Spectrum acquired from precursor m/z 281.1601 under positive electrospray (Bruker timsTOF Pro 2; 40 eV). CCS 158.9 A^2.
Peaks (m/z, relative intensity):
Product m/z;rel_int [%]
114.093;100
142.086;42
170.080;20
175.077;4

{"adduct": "[M+H]+", "candidate_formulas": "C12H24O7 (+2.2 ppm), C13H20N4O3 (-2.6 ppm), C13H23ClF2N2 (+3.7 ppm), C10H21FN4O4 (-6.6 ppm); 13 CHNOPSFCl formulas within 10 ppm", "formula": "C13H20N4O3", "groups": "amide, lactam, alcohol, pyrazole", "smiles": "CN(C(=O)CN1CCCCC(O)C1=O)c1ccn(C)n1"}
